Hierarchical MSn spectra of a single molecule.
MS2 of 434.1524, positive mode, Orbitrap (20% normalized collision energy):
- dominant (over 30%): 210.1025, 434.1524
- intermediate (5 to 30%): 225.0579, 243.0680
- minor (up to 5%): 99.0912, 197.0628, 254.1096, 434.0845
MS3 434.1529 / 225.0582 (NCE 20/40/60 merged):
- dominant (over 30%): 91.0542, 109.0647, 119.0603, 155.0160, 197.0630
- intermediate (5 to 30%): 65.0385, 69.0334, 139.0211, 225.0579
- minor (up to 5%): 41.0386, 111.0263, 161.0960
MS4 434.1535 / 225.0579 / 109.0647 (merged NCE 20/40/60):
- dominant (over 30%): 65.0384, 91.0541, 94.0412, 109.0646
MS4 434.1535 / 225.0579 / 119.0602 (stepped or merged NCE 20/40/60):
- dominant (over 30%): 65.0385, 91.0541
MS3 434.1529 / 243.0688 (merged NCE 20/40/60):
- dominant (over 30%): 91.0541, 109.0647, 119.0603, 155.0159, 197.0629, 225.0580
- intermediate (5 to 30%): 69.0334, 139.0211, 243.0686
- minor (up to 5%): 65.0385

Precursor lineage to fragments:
C24H24N3O3S+, minus C13H11N3 gives C11H13O3S+
Precursor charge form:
[M+H]+
What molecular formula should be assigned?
C24H23N3O3S
Structure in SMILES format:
Cc1ccc(S(=O)(=O)CCCC(=O)Nc2ccccc2-c2nc3ccccc3[nH]2)cc1
